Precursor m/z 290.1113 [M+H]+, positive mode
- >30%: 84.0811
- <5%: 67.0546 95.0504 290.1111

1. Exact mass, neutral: 289.1038
2. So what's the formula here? C12H14F3N3O2
3. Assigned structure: FC(F)(F)c1c[nH]c(=O)c(NC(=O)C2(N)CCCC2)c1
4. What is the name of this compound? 1-amino-N-[2-oxo-5-(trifluoromethyl)-1,2-dihydropyridin-3-yl]cyclopentane-1-carboxamide
5. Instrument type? Bruker timsTOF Pro 2
6. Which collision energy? 20 eV
7. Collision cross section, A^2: 163.7
